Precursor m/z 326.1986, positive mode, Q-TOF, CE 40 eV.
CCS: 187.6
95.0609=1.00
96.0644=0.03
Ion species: [M+H]+. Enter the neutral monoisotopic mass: 325.1903. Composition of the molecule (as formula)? C18H23N5O. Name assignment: 5,7-dimethyl-2-{4-[(1-methyl-1H-pyrazol-4-yl)methyl]piperazin-1-yl}-1,3-benzoxazole. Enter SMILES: Cc1cc(C)c2oc(N3CCN(Cc4cnn(C)c4)CC3)nc2c1.
